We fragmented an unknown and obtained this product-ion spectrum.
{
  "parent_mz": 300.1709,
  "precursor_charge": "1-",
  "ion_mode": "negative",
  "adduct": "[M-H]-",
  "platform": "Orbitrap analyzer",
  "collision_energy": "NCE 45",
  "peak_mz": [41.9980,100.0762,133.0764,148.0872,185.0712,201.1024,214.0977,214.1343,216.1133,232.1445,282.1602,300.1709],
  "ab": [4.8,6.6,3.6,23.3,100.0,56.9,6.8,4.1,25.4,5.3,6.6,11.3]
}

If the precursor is [M-H]-, then M = 300.1709 + 1.0073 = 301.1782 Da.
Mass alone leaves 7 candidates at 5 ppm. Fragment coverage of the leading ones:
C12H24ClN7 0.0 ppm, 26%
C10H20FN9O +2.3 ppm, 97%
C17H23N3O2 -2.8 ppm, 100%
C8H25FN7O2P -3.2 ppm, 89%
C9H25ClFN7O -3.8 ppm, 83%
Coverage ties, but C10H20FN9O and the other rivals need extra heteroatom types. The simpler C17H23N3O2 is right (-2.8 ppm; RDBE 8).
Going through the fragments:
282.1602 C17H20N3O-, loss of water (H2O)
232.1445 C13H18N3O-, loss of C4H4O
216.1133 C12H14N3O-, loss of C5H8O
214.0977 C12H12N3O-, loss of C5H10O
201.1024 C12H13N2O-, loss of C5H9NO
185.0712 C11H9N2O-, loss of C6H13NO
148.0872 C8H10N3-, loss of C9H12O2
100.0762 C5H10NO-, loss of C12H12N2O
41.9980 CNO-, loss of C16H22N2O; cyanate
Observed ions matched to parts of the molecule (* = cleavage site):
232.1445 *Nc1cccc(C(C)=NNC(=O)CCCC)c1
216.1133 *NN=C(C)c1cccc(NC(=O)C2CC2)c1
214.0977 *NN=C(C)c1cccc(NC(=O)C2CC2)c1
201.1024 *N=C(C)c1cccc(NC(=O)C2CC2)c1
The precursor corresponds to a C17H23N3O2 species with structure CCCCC(=O)NN=C(C)c1cccc(NC(=O)C2CC2)c1.
